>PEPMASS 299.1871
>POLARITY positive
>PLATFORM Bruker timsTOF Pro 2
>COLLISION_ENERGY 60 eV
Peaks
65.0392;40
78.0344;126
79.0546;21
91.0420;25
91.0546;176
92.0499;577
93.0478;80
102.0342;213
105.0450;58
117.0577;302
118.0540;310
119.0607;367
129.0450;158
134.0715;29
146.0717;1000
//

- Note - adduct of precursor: [M+H]+
- Neutral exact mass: 298.1794
- Deduce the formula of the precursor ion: C17H23N4O+
- Fragment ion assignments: 146.0717 C8H8N3+; 117.0577 C8H7N+; 92.0499 C6H6N+
- Which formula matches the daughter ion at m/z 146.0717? C8H8N3+
- Single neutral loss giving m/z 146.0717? C9H15NO
- Molecular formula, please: C17H22N4O
- Double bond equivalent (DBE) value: 9
- Functional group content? amide, pyridine, piperidine, pyrazole
- Top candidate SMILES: Cc1nn(CC(=O)N2CCCC3CCCC32)c2ncccc12
